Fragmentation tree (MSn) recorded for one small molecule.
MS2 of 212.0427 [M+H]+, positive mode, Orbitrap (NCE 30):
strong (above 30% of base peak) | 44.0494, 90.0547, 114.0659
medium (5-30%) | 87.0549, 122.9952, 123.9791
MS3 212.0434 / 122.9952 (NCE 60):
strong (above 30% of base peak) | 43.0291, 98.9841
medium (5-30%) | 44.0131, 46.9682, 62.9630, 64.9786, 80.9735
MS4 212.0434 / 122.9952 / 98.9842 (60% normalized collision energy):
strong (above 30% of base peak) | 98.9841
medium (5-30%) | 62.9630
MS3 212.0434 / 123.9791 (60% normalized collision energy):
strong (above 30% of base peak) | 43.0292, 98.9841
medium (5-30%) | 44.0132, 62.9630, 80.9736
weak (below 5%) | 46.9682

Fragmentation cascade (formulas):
C4H11N3O5P+, minus C3H7NO2 gives CH4N2O3P+
Neutral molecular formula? C4H10N3O5P. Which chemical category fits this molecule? Carboxylic acids and derivatives / Amino acids, peptides, and analogues. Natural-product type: Amino acids and Peptides / Small peptides. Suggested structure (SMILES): CN(CC(=O)O)C(N)=NP(=O)(O)O. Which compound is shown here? Phosphocreatine. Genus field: Homo.
